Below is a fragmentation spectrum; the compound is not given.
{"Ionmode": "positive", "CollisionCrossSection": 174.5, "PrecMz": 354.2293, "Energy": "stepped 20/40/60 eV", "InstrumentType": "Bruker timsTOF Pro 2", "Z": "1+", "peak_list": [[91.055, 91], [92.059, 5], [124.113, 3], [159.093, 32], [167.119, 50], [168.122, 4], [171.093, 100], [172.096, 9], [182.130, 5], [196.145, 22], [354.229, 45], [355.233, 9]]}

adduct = [M+H]+
formula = C20H27N5O
smiles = CN1CCC2(CCN(C(=O)NCc3cnn(Cc4ccccc4)c3)C2)C1
name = N-[(1-benzyl-1H-pyrazol-4-yl)methyl]-7-methyl-2,7-diazaspiro[4.4]nonane-2-carboxamide
